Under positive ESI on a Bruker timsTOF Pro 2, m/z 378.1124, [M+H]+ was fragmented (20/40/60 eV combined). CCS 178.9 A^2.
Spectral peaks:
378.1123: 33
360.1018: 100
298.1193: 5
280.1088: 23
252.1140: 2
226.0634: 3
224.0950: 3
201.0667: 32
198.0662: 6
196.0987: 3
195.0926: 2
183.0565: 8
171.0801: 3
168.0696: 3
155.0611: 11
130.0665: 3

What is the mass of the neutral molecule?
377.1045
What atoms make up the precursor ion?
C17H20N3O5S+
The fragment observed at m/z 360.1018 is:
C17H18N3O4S+
What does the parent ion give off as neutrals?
H2O (water) to 360.1018
Proposed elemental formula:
C17H19N3O5S
Detected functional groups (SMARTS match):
carboxylic acid; amide; benzene ring; pyrazole
Compound:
1-(3-{[(1-methanesulfonylcyclobutyl)formamido]methyl}phenyl)-1H-pyrazole-3-carboxylic acid
2D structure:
CS(=O)(=O)C1(C(=O)NCc2cccc(-n3ccc(C(=O)O)n3)c2)CCC1
